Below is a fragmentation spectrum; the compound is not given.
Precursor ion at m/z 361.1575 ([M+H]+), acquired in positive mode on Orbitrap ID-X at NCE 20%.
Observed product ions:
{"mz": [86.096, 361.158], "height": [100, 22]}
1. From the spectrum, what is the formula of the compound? C19H24N2O3S
2. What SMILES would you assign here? CCN(CC)CCC(=O)Nc1sc(-c2ccccc2)cc1C(=O)OC
